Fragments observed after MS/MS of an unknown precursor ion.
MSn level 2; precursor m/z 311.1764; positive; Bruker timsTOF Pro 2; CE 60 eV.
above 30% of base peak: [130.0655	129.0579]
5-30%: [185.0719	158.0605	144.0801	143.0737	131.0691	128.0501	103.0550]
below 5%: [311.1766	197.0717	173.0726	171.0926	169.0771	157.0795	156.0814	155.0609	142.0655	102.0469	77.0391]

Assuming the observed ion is [M+H]+, M is 311.1764 - 1.0073 = 310.1691 Da.
Neutral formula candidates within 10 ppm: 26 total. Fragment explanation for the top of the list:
C12H22N8S +1.0 ppm, 82%
C19H22N2O2 +3.2 ppm, 94%
C14H23ClN6 +6.0 ppm, 83%
C12H19FN8O +8.2 ppm, 87%
C14H20F2N6 -8.5 ppm, 82%
Top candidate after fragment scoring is C19H22N2O2 at +3.2 ppm with RDBE 10.
Going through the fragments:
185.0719 C11H9N2O+, loss of C8H14O
158.0605 C10H8NO+, loss of C9H15NO
130.0655 C9H8N+, loss of C10H15NO2
129.0579 C9H7N+, loss of C10H16NO2
128.0501 C9H6N+, loss of C10H17NO2
Q: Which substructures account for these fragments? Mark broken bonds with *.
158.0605 *C(=O)c1ccc2cnccc2c1
130.0655 *c1ccc2cnccc2c1
129.0579 *c1ccc2cnccc2c1
128.0501 *c1ccc2cnccc2c1
Record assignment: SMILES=c1cc(C(=O)N2CCOC3(CCCCC3)C2)cc2ccncc12; formula=C19H22N2O2
